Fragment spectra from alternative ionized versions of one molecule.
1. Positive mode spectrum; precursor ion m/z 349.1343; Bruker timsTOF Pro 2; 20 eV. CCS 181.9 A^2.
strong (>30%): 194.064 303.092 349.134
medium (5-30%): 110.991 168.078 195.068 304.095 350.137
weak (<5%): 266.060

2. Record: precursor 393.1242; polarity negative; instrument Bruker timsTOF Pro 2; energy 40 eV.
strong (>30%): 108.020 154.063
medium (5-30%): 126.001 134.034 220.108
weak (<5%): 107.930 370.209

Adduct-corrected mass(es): 348.1270 from 349.1343 as [M+H]+, 348.1260 from 393.1242 as [M+HCOO]-.
Question: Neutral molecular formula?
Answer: C16H20N4O3S
Question: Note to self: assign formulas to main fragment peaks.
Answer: from the [M+HCOO]- precursor, 220.108 C11H14N3O2-; 154.063 C6H8N3O2-; 134.034 C6H4N3O-; 126.001 C5H4NOS-; 108.020 C4H2N3O-
Question: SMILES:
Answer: CCOC(=O)c1c[nH]n(C2CCN(C(=O)c3ccsc3)CC2)c1=N
